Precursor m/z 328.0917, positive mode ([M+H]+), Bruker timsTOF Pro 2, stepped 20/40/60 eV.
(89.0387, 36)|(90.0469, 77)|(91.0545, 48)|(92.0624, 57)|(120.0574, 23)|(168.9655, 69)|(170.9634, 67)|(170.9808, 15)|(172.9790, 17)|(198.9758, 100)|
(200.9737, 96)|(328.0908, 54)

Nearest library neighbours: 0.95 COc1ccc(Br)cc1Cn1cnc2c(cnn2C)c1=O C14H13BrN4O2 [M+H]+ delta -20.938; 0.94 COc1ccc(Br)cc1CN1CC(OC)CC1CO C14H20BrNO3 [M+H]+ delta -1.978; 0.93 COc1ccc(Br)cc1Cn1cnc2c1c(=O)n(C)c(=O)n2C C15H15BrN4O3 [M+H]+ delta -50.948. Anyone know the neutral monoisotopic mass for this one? 327.0834. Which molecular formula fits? C15H22BrNO2. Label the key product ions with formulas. 198.9758 C8H8BrO+, 168.9655 C7H6Br+, 90.0469 C7H6+. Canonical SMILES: COc1c(Br)cccc1CNC(C)C1CCOCC1.
